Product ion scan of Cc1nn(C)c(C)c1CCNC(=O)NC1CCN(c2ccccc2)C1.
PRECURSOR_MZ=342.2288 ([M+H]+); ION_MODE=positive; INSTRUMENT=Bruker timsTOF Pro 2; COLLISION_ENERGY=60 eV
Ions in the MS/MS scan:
77.0395=0.40 | 79.0554=0.04 | 80.0499=0.05 | 81.0585=0.05 | 91.0543=0.09 | 96.0814=0.05 | 104.0499=0.66 | 106.0656=0.08 | 108.0803=0.03 | 109.0763=0.04 | 117.0578=0.06 | 117.0707=0.05 | 118.0657=0.10 | 121.0765=0.04 | 122.0841=0.12 | 130.0656=0.11 | 131.0735=0.04 | 137.1078=1.00 | 144.0816=0.33 | 146.0971=0.93
Ion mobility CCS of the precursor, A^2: 178.8
